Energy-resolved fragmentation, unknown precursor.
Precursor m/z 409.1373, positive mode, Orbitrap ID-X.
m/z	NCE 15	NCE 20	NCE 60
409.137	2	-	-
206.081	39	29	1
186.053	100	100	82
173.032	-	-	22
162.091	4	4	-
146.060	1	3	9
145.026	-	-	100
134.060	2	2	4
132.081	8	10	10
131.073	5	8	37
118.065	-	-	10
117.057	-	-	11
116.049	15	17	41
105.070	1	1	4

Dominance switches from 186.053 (C9H7F3N+) to 145.026 (C7H4F3+) across the collision energy range.
ADDUCT: [M+H]+
FORMULA: C20H19F3N2O4
SMILES: N(OCc1ccccc1C(=NOC)C(=O)OC)=C(C)c1cccc(C(F)(F)F)c1
NAME: Trifloxystrobin
